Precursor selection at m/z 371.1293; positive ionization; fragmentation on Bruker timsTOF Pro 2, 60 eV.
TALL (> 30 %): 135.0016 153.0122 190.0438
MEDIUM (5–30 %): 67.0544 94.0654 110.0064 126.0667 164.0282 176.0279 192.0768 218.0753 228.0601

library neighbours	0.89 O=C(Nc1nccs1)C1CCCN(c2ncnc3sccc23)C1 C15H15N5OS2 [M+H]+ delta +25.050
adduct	[M+H]+
formula	C17H18N6O2S
smiles	COc1cc(NC(=O)C2CCCN(c3ncnc4sccc34)C2)ncn1
